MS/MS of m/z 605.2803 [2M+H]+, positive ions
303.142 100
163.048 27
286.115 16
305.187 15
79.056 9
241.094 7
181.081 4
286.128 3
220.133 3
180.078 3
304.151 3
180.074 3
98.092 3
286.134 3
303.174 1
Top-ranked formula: C13H17F3N4O
Peak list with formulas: 163.048 C6H6F3N2+
Identify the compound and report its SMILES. Cn1nc(CNC(=O)C2CC(N)C3CC23)cc1C(F)(F)F
Instrument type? Bruker timsTOF Pro 2
CE: stepped 20/40/60 eV
CCS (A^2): 245.3
